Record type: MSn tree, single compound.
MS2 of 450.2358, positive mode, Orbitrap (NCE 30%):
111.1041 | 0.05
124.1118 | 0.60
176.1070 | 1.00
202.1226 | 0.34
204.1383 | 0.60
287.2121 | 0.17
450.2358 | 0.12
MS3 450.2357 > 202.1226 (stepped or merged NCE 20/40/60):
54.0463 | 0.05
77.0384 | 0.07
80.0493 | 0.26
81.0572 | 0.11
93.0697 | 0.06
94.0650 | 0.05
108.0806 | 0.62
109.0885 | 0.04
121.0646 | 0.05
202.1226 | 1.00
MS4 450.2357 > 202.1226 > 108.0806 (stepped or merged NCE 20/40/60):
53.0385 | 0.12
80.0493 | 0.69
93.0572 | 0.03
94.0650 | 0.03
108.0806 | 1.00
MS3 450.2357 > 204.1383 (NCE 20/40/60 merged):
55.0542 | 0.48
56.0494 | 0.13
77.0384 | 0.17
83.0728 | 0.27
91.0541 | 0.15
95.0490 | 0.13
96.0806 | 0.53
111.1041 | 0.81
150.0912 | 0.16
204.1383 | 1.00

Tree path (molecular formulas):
C24H31F3N3O2+ -(C11H15F3N2O)-> C13H16NO+ -(C6H6O)-> C7H10N+
C24H31F3N3O2+ -(C11H13F3N2O)-> C13H18NO+
Question: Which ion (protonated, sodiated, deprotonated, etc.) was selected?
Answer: [M+H]+
Question: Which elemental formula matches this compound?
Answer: C24H30F3N3O2
Question: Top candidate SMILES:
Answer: FC(F)(F)c1ccc(OC2CCN(C3CCN(CCOc4ccccc4)CC3)CC2)nc1
